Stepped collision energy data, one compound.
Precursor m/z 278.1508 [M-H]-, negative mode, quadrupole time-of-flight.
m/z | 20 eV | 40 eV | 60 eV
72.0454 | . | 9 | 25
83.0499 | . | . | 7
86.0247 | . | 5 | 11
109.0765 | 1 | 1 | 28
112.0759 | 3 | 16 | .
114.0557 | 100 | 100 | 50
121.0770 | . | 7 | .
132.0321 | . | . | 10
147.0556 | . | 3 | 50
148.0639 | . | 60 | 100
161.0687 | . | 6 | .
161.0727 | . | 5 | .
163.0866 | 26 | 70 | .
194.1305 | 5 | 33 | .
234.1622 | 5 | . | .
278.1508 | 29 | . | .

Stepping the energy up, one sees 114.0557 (C5H8NO2-) lose its lead to 148.0639 (C8H8N2O-).
Q: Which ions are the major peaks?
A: 194.1305 C10H16N3O-, 163.0866 C9H11N2O-, 148.0639 C8H8N2O-, 147.0556 C8H7N2O-, 114.0557 C5H8NO2-, 112.0759 C6H10NO-, 109.0765 C6H9N2-, 86.0247 C3H4NO2-
Q: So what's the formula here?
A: C14H21N3O3
Q: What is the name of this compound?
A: 2-[N-cyclopropyl-3-(1,3,5-trimethyl-1H-pyrazol-4-yl)propanamido]acetic acid
Q: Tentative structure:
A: Cc1nn(C)c(C)c1CCC(=O)N(CC(=O)O)C1CC1
